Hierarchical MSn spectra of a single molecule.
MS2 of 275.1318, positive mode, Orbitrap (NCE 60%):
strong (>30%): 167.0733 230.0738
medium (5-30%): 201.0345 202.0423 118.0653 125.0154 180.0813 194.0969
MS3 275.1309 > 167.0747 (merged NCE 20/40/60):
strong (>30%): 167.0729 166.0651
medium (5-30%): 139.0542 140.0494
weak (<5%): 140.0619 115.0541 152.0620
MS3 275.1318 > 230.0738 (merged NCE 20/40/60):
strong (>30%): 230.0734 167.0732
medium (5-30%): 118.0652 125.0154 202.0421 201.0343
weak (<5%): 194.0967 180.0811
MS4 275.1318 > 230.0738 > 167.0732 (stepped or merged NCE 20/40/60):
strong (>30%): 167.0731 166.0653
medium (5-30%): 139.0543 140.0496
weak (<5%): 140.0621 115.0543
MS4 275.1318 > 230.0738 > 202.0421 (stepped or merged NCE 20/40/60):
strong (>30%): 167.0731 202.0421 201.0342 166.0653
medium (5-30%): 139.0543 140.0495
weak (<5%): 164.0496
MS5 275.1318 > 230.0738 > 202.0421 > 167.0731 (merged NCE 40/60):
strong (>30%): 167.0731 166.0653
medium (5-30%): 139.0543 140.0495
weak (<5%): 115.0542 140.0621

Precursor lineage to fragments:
C16H20ClN2+ -(C2H7N)-> C14H13ClN+ -(C2H4Cl)-> C12H9N+
C16H20ClN2+ -(C2H7N)-> C14H13ClN+ -(C2H4)-> C12H9ClN+ -(Cl)-> C12H9N+
1. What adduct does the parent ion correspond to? [M+H]+
2. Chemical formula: C16H19ClN2
3. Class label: Organoheterocyclic compounds > Pyridines and derivatives > Pheniramines
4. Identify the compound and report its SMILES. CN(C)CCC(c1ccc(Cl)cc1)c1ccccn1
5. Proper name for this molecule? Dexchlorpheniramine
